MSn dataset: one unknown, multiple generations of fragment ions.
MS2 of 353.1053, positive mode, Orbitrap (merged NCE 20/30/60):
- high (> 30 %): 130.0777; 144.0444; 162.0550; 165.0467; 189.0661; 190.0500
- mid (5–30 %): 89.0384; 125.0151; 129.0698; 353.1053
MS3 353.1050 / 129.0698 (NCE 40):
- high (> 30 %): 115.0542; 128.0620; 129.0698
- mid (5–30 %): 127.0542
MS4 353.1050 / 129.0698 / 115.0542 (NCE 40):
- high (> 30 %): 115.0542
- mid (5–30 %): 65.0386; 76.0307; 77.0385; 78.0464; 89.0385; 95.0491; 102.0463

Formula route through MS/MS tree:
C20H18ClN2O2+, minus C10H9ClN2O2 gives C10H9+, minus CH2 gives C9H7+
Anyone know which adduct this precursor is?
[M+H]+
Q: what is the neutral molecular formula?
C20H17ClN2O2
Inferred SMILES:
C1(c2cccc(Cl)c2)CC(NC(=O)c2cc3ccccc3c(=O)[nH]2)C1
